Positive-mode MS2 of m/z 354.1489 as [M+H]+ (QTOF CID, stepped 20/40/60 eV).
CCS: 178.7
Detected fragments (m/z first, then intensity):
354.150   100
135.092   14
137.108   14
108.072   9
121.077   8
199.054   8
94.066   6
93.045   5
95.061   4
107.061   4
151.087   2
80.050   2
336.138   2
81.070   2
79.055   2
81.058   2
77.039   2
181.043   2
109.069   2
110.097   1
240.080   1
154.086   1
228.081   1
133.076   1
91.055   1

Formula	C16H23N3O4S
Smiles	Cn1nc2c(c1S(=O)(=O)N1CC(C(=O)O)C(C3CC3)C1)CCCC2
